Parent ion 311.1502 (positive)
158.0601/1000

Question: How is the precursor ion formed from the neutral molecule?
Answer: [M+H]+
Question: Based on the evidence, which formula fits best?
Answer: C17H18N4O2
Question: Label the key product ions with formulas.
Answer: 158.0601 C10H8NO+
Question: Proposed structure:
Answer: Cn1ccc2c(C(=O)N3CCC(c4ncon4)CC3)cccc21
Question: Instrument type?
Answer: Orbitrap ID-X
Question: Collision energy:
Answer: NCE 30%
